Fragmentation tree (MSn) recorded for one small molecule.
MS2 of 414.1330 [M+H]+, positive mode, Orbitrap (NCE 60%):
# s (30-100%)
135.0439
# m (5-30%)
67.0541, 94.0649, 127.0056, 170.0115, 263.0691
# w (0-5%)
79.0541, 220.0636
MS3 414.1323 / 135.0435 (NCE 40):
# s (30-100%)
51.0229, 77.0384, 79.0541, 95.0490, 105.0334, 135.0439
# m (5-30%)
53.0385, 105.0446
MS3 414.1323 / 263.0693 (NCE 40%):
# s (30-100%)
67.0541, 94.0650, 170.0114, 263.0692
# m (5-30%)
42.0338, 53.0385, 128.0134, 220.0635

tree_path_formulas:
C20H21ClN5O3+, minus C8H9NO2 gives C12H12ClN4O+
formula	C20H20ClN5O3
smiles	O=C(NCc1ccc2c(c1)OCO2)C1CCCN(c2nnc3c(Cl)cccn23)C1
name	N-[(2H-1,3-BENZODIOXOL-5-YL)METHYL]-1-{8-CHLORO-[1,2,4]TRIAZOLO[4,3-A]PYRIDIN-3-YL}PIPERIDINE-3-CARBOXAMIDE
